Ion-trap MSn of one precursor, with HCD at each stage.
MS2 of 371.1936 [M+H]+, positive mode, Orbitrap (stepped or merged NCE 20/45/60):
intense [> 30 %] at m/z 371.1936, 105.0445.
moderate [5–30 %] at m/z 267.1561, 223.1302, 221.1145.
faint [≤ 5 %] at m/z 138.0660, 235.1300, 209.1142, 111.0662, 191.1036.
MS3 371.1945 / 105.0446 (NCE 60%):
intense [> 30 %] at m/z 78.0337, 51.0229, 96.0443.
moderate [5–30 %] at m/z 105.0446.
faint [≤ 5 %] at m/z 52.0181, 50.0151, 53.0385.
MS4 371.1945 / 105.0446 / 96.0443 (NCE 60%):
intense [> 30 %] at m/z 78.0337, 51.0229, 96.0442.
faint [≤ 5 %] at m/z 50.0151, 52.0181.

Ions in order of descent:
C17H23N8O2+, minus C11H18N6O2 gives C6H5N2+
Formula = C17H22N8O2
Smiles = C(=NNc1nc(N2CCOCC2)nc(N2CCOCC2)n1)c1ccccn1
